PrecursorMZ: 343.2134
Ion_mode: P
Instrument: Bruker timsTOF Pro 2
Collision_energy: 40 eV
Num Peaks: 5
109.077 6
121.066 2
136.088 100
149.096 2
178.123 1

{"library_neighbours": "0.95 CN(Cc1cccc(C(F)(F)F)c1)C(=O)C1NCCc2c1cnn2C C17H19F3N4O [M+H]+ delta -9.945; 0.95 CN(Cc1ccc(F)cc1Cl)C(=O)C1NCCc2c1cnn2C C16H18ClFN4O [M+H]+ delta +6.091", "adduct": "[M+H]+", "candidate_formulas": "C10H28FN8O2P (+1.3 ppm), C19H26N4O2 (+1.6 ppm), C14H26F4N4O (+5.4 ppm); 33 CHNOPSFCl formulas within 10 ppm", "formula": "C19H26N4O2", "precursor_ion": "C19H27N4O2+", "fragments": "136.088 C7H10N3+, 109.077 C6H9N2+", "smiles": "C(C)Oc1ccc(CCN(C)C(=O)C2NCCc3c2cnn3C)cc1"}
